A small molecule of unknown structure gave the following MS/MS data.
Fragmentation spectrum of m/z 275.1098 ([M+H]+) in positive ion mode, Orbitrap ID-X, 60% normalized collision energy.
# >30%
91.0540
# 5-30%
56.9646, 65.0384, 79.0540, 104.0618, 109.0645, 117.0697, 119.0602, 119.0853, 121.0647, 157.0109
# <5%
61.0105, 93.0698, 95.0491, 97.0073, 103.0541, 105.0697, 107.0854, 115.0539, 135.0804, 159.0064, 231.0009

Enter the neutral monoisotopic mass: 274.1028. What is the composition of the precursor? C16H19O2S+. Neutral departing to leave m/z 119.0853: C7H8O2S. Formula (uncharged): C16H18O2S. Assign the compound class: Toluenes. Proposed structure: Cc1ccc(S(=O)(=O)c2c(C)cc(C)cc2C)cc1.
